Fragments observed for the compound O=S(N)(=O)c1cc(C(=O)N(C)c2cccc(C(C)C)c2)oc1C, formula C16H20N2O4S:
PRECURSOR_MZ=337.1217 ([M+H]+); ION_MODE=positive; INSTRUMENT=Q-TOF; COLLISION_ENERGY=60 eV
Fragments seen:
30-100%	77.0391	79.0182	91.0546	106.0659	123.0082	133.0889	135.0445	136.0492	148.1130	170.9750	188.0017
5-30%	68.9974	79.0549	132.0816	134.0970	201.0322
CCS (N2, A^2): 178.3
